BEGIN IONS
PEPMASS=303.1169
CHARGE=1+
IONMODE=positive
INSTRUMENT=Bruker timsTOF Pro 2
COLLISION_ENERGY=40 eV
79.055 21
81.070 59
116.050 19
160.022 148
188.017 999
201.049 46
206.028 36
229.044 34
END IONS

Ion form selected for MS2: [M+H]+. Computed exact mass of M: 302.1089. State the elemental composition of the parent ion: C16H19N2O2S+. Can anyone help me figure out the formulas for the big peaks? 188.017 C10H6NOS+; 160.022 C9H6NS+; 81.070 C6H9+. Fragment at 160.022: C9H6NS+. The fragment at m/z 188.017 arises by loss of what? C6H13NO. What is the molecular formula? C16H18N2O2S. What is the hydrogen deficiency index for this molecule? 9. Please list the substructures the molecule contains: amide, benzene ring, thiazole. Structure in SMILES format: CC1(C)CC(NC(=O)c2csc(-c3ccccc3)n2)CO1.
